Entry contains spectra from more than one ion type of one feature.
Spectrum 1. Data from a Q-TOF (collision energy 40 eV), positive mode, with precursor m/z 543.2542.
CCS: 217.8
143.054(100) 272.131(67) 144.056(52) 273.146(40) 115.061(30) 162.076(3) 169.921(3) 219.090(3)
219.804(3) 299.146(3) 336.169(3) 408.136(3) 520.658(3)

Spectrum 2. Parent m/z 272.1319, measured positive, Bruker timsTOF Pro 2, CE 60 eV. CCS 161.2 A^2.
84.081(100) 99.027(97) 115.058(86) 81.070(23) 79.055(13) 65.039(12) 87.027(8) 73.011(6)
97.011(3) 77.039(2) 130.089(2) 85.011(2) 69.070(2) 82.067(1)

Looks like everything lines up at 271.1235 from 543.2542 as [2M+H]+; 271.1246 from 272.1319 as [M+H]+ neutral.
Question: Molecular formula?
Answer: C13H21NO3S
Question: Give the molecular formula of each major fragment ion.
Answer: from the [2M+H]+ precursor, 272.131 C13H22NO3S+; 115.061 C5H9NO2+
Question: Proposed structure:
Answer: O=C(O)C1CCCCN1C(=O)CC1CCSCC1
